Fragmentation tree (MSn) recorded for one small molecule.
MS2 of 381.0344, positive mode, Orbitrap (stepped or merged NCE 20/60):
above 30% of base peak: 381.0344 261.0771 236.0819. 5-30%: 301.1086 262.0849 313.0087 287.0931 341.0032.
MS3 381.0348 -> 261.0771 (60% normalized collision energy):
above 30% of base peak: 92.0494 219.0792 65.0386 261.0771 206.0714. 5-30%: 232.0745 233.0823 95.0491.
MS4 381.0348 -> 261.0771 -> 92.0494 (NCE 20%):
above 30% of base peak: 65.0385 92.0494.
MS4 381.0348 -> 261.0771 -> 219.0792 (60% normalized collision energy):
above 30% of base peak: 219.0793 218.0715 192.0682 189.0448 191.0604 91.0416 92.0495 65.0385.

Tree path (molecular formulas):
C18H14BrN4O+ -(C3H5Br)-> C15H9N4O+ -(C9H3N3O)-> C6H6N+
C18H14BrN4O+ -(C3H5Br)-> C15H9N4O+ -(CNO)-> C14H9N3+
Adduct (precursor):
[M+H]+
What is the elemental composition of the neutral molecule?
C18H13BrN4O
Assigned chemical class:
Diazanaphthalenes / Benzodiazines
Annotated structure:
CC#CC(=O)Nc1ccc2ncnc(Nc3cccc(Br)c3)c2c1
